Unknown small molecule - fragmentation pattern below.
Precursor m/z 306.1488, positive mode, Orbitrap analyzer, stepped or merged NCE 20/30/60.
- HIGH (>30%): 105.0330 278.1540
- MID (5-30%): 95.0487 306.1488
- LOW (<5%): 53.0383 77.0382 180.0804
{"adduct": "[M+H-H2O]+", "neutral_mass": "323.1521", "precursor_ion": "C20H20NO2+", "fragments": "278.1540 C19H20NO+, 105.0330 C7H5O+, 95.0487 C6H7O+", "neutral_losses": "CO (carbon monoxide) to 278.1540", "diagnostic_ions": "105.0330 = benzoyl, 77.0382 = phenyl", "formula": "C20H21NO3", "rdbe": "11", "groups": "ester, amide, benzene ring", "smiles": "O=C(OC1(C(=O)Nc2ccccc2)CCCCC1)c1ccccc1"}
